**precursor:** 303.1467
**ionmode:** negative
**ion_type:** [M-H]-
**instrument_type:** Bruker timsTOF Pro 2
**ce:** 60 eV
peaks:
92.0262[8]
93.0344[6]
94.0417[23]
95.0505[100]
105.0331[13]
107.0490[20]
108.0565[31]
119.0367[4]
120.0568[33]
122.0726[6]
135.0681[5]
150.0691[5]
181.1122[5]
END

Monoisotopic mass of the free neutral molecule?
304.1535
Precursor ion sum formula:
C15H19N4O3-
Label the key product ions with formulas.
120.0568 C6H6N3-; 108.0565 C5H6N3-; 95.0505 C6H7O-
What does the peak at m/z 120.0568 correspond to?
C6H6N3-
Mass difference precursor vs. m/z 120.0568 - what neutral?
C9H13NO3
What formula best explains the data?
C15H20N4O3
Rings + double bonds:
8
What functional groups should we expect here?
amide, furan
Top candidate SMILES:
Cc1cc(C(=O)N(C)CC2OCCC2c2ncn[nH]2)oc1C
